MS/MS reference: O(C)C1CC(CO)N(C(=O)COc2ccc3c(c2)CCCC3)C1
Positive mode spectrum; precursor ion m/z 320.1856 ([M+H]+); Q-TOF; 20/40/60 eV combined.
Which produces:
320.1862 100 C18H26NO4+
144.1024 27 C7H14NO2+
91.0546 26 C7H7+
161.0964 20 C11H13O+
131.0858 20 C10H11+
132.1004 17 C6H14NO2+
82.0653 10 C5H8N+
112.0759 9 C6H10NO+
114.0915 9 C6H12NO+
116.0641 9 C9H8+
100.0761 7 C5H10NO+
288.1597 6 C17H22NO3+
105.0701 5 C8H9+
302.1760 5 C18H24NO3+
129.0703 4 C10H9+
172.0973 4 C8H14NO3+
CCS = 182.2
